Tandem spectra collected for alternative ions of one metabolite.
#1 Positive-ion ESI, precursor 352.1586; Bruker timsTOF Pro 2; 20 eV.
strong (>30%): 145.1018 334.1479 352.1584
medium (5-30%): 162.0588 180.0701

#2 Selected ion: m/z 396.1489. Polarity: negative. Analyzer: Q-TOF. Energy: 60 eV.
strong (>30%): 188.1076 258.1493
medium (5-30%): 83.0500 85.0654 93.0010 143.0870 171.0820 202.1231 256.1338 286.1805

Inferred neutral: 351.1513 from 352.1586 as [M+H]+, 351.1507 from 396.1489 as [M+HCOO]-
FORMULA: C18H25NO4S
FRAGMENTS: from the [M+HCOO]- precursor, 286.1805 C18H24NO2-, 258.1493 C16H20NO2-, 256.1338 C16H18NO2-, 188.1076 C12H14NO-, 143.0870 C11H11-
SMILES: CC1(C(=O)NCC2(O)CCS(=O)(=O)CC2)CCc2ccccc2C1
